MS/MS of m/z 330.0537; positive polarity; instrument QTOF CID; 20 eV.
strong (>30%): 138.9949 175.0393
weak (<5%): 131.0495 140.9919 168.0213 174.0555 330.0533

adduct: [M+H]+
formula: C17H12ClNO4
name: 3-{[(2-chlorophenyl)formamido]methyl}-1-benzofuran-2-carboxylic acid
smiles: O=C(NCc1c(C(=O)O)oc2ccccc12)c1ccccc1Cl
